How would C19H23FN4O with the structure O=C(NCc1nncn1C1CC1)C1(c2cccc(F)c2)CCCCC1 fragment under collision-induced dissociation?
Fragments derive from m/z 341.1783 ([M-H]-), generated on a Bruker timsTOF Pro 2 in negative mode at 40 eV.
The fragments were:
m/z 81.0444 | rel 2
m/z 175.0892 | rel 5
m/z 175.0932 | rel 25
m/z 177.1081 | rel 100
m/z 178.1160 | rel 3
m/z 301.1460 | rel 2
Ion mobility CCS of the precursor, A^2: 179.9
